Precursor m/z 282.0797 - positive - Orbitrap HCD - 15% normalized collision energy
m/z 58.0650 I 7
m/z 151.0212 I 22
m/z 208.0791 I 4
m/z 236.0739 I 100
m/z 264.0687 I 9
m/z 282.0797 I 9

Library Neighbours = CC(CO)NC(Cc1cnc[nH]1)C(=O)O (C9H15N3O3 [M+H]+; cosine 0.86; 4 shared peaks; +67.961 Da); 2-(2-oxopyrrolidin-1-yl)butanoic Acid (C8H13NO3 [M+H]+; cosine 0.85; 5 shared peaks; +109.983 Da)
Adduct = [M+H]+
Formula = C13H15NO4S
Precursor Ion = C13H16NO4S+
Fragments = 264.0687 C13H14NO3S+; 236.0739 C12H14NO2S+; 208.0791 C11H14NOS+; 151.0212 C8H7OS+; 58.0650 C3H8N+
Smiles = CC(C)(NC(=O)C1CSc2ccccc2O1)C(=O)O
